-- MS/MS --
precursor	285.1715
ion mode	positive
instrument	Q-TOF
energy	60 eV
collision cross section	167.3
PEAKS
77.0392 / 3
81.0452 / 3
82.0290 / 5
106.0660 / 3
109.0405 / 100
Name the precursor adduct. [M+H]+. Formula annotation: C16H20N4O. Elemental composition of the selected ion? C16H21N4O+. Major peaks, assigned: 109.0405 C5H5N2O+, 82.0290 C4H4NO+. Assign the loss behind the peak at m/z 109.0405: C11H16N2. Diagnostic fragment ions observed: 77.0392 = phenyl. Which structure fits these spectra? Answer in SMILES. C1C(CNC(=O)c2cnn(C)c2)CCN1c1ccccc1.
